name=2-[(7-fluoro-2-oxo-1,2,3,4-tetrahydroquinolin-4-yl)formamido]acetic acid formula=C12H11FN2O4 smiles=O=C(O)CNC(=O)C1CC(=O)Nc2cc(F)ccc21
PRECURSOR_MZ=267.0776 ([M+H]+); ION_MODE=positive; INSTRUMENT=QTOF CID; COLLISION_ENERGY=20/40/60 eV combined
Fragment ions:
**high** 164.052 [C9H7FNO+] 146.041 [C9H5FN+]
**mid** 221.073 [C11H10FN2O2+] 126.035 109.046 [C7H6F+]
**low** 192.046 [C10H7FNO2+] 154.041 136.057 [C8H7FN+] 119.030 [C8H4F+] 99.024
Collision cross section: 155.6
